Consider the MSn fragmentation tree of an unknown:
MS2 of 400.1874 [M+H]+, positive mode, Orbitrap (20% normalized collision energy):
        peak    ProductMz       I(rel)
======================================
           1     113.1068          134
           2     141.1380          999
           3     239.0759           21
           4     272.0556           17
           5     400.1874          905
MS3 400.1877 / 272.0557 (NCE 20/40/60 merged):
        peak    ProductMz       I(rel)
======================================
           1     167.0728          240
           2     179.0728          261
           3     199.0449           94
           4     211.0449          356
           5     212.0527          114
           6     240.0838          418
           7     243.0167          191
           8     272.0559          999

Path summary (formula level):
C22H30N3S2+, minus C7H16N2 gives C15H14NS2+
Q: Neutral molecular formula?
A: C22H29N3S2
Q: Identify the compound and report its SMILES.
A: CCSc1ccc2c(c1)N(CCCN1CCN(C)CC1)c1ccccc1S2
Q: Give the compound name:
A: thiethylperazine
